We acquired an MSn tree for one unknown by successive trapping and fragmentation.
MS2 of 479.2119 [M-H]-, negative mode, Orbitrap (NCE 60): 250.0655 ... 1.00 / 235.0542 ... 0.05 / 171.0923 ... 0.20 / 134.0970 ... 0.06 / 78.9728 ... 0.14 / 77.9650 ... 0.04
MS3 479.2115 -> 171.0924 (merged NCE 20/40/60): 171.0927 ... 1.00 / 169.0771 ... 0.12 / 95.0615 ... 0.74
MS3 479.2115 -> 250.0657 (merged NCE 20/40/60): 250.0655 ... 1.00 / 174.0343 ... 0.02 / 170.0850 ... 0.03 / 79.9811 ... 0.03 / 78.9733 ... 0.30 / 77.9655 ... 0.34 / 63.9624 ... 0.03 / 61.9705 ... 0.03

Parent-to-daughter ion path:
C26H31N4O3S- -(C15H19NO)-> C11H12N3O2S-
Based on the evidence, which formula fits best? C26H32N4O3S. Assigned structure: O=C(Nc1c(C)cc(C)cc1C)C1CCN(S(=O)(=O)c2c(C)nn(-c3ccccc3)c2C)CC1. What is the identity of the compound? 1-[(3,5-DIMETHYL-1-PHENYL-1H-PYRAZOL-4-YL)SULFONYL]-N-(2,4,6-TRIMETHYLPHENYL)PIPERIDINE-4-CARBOXAMIDE.
